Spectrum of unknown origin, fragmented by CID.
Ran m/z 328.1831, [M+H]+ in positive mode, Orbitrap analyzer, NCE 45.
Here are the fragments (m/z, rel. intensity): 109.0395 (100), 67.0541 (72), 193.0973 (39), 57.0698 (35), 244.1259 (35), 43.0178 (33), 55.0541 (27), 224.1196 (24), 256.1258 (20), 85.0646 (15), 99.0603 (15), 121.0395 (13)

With [M+H]+ as the ion type, we get M = 328.1831 - 1.0073 = 327.1758.
Exam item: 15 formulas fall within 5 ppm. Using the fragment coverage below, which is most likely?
C16H23F2N3O2 0.0 ppm, 100%
C11H21N9O3 -2.8 ppm, 91%
C19H22FN3O +3.5 ppm, 91%
Annotation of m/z 224.1196 as C11H15FN3O+ requires C16H23F2N3O2; C11H21N9O3 cannot supply it.
Top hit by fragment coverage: C16H23F2N3O2 [0.0 ppm, RDBE 6]
Given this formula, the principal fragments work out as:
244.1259 C11H16F2N3O+, loss of C5H8O
193.0973 C10H13N2O2+, loss of C6H11F2N
109.0395 C5H5N2O+, loss of C11H19F2NO
67.0541 C5H7+, loss of C11H17F2N3O2
57.0698 C4H9+, loss of C12H15F2N3O2; butyl cation
Fragment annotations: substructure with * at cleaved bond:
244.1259 *n1ncc(C(=O)NC2CCC(F)(F)CC2)c1C
193.0973 *C(=O)c1cnn(C2CCOCC2)c1C
109.0395 *C(=O)c1cnn(*)c1C
Verdict: N(C(=O)c1cnn(C2CCOCC2)c1C)C1CCC(F)(F)CC1 (formula C16H23F2N3O2).
